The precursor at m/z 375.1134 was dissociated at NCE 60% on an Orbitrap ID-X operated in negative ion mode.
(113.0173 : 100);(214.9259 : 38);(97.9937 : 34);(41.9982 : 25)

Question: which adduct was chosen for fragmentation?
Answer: [M+HCOO]-
Question: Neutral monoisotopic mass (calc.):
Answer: 330.1150
Question: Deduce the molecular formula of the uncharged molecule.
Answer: C16H18N4O2S
Question: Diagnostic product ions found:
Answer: 41.9982 = cyanate
Question: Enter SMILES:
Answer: C=CCNC(=O)CNC(=O)c1cccc(-n2ccnc2SC)c1
